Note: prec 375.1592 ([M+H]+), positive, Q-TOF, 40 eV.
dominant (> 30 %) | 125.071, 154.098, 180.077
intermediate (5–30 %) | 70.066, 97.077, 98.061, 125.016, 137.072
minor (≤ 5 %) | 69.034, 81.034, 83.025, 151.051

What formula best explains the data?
C19H23ClN4O2
SMILES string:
Cc1noc(C2CCN(C(=O)NC3CCC(c4ccc(Cl)cc4)C3)C2)n1
What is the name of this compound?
N-[3-(4-chlorophenyl)cyclopentyl]-3-(3-methyl-1,2,4-oxadiazol-5-yl)pyrrolidine-1-carboxamide
